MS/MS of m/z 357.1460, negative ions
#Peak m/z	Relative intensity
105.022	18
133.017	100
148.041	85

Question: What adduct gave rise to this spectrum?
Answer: [M-H]-
Question: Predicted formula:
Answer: C19H22N2O5
Question: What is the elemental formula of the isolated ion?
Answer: C19H21N2O5-
Question: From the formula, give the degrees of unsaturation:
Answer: 10
Question: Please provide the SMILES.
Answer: COc1cc(C#N)ccc1OCC(=O)N1C(C(=O)O)CC2CCCCC21
Question: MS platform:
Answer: Bruker timsTOF Pro 2
Question: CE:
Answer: stepped 20/40/60 eV
Question: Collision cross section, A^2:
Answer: 188.1
